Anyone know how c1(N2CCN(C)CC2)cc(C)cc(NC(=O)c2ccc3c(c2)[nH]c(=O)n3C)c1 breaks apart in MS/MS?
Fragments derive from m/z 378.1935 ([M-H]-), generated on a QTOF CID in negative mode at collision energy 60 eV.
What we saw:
# m/e	Abund
117.0472	2
131.0244	4
132.0332	100
145.0422	5
146.0493	49
147.0568	82
293.1048	8
307.1218	15
319.1196	3
CCS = 211.6
